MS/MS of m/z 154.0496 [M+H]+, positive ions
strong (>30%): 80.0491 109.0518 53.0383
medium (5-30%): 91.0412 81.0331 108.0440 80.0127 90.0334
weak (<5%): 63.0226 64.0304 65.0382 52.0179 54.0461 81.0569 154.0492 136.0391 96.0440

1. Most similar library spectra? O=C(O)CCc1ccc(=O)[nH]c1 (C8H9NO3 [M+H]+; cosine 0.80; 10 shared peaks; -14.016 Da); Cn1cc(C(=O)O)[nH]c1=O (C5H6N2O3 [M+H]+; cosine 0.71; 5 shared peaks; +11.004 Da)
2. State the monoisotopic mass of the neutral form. 153.0426
3. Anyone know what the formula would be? C7H7NO3
4. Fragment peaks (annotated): 109.0518 C6H7NO+, 91.0412 C6H5N+, 80.0491 C5H6N+
5. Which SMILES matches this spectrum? c1cc(CC(=O)O)c[nH]c1=O
6. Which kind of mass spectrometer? Orbitrap ID-X
7. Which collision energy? NCE 60
